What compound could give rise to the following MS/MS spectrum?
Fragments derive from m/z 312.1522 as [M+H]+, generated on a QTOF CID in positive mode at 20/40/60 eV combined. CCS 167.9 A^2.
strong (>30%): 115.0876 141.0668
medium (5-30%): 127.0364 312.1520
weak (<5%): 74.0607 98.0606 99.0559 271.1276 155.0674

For [M+H]+ the neutral molecule weighs 312.1522 - 1.0073 = 311.1449.
27 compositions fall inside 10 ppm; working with C15H19F2N3O2 (+1.3 ppm; RDBE 7).
Interpreting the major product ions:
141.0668 C6H9N2O2+, loss of C9H11F2N
127.0364 C7H5F2+, loss of C8H15N3O2
115.0876 C5H11N2O+, loss of C10H9F2NO
98.0606 C5H8NO+, loss of C10H12F2N2O
74.0607 C3H8NO+, loss of C12H12F2N2O
On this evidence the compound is N-[2-(2,4-difluorophenyl)propyl]-3-acetamidoazetidine-1-carboxamide (C15H19F2N3O2), SMILES CC(=O)NC1CN(C(=O)NCC(C)c2ccc(F)cc2F)C1.
